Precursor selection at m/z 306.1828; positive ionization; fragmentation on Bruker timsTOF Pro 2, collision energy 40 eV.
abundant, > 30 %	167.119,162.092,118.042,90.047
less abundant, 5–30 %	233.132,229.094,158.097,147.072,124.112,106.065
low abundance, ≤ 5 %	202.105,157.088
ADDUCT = [M+H]+
NEUTRAL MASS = 305.1739
PRECURSOR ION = C16H24N3O3+
FRAGMENTS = 162.092 C10H12NO+, 158.097 C11H12N+, 90.047 C7H6+
FORMULA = C16H23N3O3
RDBE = 7
GROUPS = amide; methoxy; tertiary amine; benzene ring; pyrrolidine
SMILES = COC1CC(C(N)=O)N(C(=O)c2ccc(CN(C)C)cc2)C1
